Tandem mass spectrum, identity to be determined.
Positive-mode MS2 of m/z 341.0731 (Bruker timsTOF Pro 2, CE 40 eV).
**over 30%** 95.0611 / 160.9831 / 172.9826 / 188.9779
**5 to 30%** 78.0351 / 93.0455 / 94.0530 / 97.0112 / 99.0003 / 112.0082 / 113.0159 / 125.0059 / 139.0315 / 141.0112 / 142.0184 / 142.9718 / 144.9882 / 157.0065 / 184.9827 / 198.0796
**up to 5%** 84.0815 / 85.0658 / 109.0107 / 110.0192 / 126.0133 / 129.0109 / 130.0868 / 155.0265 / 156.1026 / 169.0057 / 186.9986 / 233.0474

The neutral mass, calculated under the [M+H]+ assumption, is 341.0731 - 1.0073 = 340.0658 Da.
117 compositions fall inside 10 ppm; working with C15H17ClN2O3S (+2.9 ppm; RDBE 8).
Candidate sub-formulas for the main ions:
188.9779 C7H6ClO2S+, loss of C8H12N2O
184.9827 C8H6ClOS+, loss of C7H12N2O2
172.9826 C7H6ClOS+, loss of C8H12N2O2
160.9831 C6H6ClOS+, loss of C9H12N2O2
157.0065 C5H5N2O2S+, loss of C10H13ClO
144.9882 C6H6ClS+, loss of C9H12N2O3
95.0611 C5H7N2+, loss of C10H11ClO3S
Fragment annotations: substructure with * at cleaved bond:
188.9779 *c1cc(C)c(Cl)cc1S(*)(=O)=O
157.0065 *S(=O)(=O)Nc1ccccn1
95.0611 *Nc1ccccn1
The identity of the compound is CCCOc1cc(C)c(Cl)cc1S(=O)(=O)Nc1ccccn1, formula C15H17ClN2O3S.
